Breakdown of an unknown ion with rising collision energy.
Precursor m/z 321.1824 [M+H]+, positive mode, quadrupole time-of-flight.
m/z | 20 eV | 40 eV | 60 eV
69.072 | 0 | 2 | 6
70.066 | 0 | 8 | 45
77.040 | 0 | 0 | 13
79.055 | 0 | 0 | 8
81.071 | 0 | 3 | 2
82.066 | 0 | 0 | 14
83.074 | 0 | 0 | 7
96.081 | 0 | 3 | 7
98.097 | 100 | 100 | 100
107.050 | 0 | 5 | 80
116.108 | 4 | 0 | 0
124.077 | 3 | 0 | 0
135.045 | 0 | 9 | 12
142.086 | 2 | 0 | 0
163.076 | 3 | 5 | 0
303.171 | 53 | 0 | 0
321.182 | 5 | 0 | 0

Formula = C17H24N2O4
Smiles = O=C(NCc1ccc(C(=O)OCC)cc1)N1CCCC(C)(O)C1
